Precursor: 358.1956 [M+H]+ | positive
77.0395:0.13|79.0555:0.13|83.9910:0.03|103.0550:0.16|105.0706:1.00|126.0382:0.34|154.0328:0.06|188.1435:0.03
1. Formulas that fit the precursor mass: C18H32NO2PS (-2.3 ppm), C20H27N3OS (+2.4 ppm), C25H24FN (-2.7 ppm), C15H32ClNO6 (-9.8 ppm); 45 CHNOPSFCl formulas within 10 ppm
2. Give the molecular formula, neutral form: C20H27N3OS
3. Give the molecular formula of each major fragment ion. 126.0382 C6H8NS+; 105.0706 C8H9+; 103.0550 C8H7+; 79.0555 C6H7+; 77.0395 C6H5+
4. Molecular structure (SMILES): CCCc1ncc(C(=O)NC2CCN(CCc3ccccc3)CC2)s1
5. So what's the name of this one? N-[1-(2-phenylethyl)piperidin-4-yl]-2-propyl-1,3-thiazole-5-carboxamide
6. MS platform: Bruker timsTOF Pro 2
7. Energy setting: 60 eV
8. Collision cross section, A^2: 190.8
